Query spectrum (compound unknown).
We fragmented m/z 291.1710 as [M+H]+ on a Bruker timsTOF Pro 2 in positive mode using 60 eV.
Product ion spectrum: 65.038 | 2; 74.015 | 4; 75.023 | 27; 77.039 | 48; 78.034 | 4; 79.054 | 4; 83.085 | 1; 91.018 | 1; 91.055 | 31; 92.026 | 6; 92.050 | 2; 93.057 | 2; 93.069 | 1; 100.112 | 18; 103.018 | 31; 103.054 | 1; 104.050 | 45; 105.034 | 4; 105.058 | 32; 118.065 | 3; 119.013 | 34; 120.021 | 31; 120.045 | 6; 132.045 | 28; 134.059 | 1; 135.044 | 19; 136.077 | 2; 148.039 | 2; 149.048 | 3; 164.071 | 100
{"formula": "C16H22N2O3", "name": "methyl 4-{[2-(azepan-1-yl)-2-oxoethyl]amino}benzoate", "smiles": "COC(=O)c1ccc(NCC(=O)N2CCCCCC2)cc1"}
